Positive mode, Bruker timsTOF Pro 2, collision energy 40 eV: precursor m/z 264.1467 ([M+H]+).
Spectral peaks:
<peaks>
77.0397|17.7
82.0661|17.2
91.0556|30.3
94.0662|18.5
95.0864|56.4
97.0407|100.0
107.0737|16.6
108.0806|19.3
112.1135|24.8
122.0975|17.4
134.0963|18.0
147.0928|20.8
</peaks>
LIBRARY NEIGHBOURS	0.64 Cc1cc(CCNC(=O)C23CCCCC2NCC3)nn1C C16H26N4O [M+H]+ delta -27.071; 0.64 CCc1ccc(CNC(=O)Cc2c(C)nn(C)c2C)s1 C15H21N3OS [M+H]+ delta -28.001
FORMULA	C12H17N5O2
SMILES	NC(=O)Cn1cc(C(=O)NCC2(C3CC3)CC2)nn1
